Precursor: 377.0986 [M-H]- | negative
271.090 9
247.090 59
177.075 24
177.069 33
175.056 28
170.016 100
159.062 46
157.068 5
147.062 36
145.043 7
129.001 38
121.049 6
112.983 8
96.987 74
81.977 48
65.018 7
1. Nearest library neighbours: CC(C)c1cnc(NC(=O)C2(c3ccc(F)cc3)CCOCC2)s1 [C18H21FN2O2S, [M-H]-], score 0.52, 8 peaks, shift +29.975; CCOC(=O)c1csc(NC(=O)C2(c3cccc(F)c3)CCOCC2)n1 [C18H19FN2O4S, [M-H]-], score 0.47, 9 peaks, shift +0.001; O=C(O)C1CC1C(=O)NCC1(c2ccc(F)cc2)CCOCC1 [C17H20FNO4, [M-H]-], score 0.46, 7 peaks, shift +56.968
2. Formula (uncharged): C18H19FN2O4S
3. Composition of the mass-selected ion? C18H18FN2O4S-
4. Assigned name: ethyl 2-[4-(4-fluorophenyl)oxane-4-amido]-1,3-thiazole-4-carboxylate
5. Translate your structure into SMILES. CCOC(=O)c1csc(NC(=O)C2(c3ccc(F)cc3)CCOCC2)n1
6. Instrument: Bruker timsTOF Pro 2
7. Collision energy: 60 eV
8. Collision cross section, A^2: 193.2
